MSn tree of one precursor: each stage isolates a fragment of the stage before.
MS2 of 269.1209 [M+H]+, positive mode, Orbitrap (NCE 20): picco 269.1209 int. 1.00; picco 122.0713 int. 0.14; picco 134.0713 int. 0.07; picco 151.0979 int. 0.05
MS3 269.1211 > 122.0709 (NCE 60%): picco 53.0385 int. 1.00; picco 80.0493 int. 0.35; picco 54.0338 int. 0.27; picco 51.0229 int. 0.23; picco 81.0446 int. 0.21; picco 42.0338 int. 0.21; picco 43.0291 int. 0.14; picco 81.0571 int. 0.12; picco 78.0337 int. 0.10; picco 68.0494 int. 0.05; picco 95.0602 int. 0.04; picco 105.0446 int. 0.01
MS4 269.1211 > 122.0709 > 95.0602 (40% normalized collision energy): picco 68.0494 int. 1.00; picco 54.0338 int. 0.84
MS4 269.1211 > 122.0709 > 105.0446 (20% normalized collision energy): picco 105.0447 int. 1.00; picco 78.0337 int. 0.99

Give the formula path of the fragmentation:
C12H15F2N4O+ -(C6H7F2NO)-> C6H8N3+ -(CHN)-> C5H7N2+
C12H15F2N4O+ -(C6H7F2NO)-> C6H8N3+ -(H3N)-> C6H5N2+
1. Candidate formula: C12H14F2N4O
2. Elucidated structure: Nc1ncc2c(n1)CCN(C(=O)C1CC1C(F)F)C2
